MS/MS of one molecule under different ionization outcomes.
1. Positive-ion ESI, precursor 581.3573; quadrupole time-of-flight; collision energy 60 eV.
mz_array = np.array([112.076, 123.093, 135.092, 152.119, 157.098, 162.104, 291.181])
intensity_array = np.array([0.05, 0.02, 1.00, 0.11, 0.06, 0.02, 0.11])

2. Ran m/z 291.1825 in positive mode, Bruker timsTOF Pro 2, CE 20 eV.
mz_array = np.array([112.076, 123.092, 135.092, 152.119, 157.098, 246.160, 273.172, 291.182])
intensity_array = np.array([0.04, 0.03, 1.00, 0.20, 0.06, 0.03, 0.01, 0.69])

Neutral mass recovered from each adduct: 290.1750 from 581.3573 as [2M+H]+; 290.1752 from 291.1825 as [M+H]+.
FORMULA	C15H22N4O2
FRAGMENTS	from the [M+H]+ precursor, 157.098 C7H13N2O2+; 152.119 C8H14N3+; 135.092 C8H11N2+; 112.076 C6H10NO+
SMILES	CC1CC(=O)NC(C(=O)NCc2[nH]nc3c2CCCC3)C1
NAME	(2S,4S)-4-methyl-6-oxo-N-[(4,5,6,7-tetrahydro-2H-indazol-3-yl)methyl]piperidine-2-carboxamide
